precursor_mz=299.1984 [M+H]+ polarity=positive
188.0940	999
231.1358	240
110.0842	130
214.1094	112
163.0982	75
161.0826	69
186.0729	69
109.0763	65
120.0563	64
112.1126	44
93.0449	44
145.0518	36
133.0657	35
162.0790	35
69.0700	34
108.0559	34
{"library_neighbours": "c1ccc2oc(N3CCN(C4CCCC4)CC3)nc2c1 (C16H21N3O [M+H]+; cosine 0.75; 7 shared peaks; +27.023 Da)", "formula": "C16H22N6", "fragments": "231.1358 C11H15N6+, 188.0940 C9H10N5+, 110.0842 C6H10N2+", "smiles": "c1cnn(-c2cncc(N3CCN(C4CCCC4)CC3)n2)c1", "instrument": "Bruker timsTOF Pro 2", "collision_energy": "40 eV", "ccs": "165.7"}
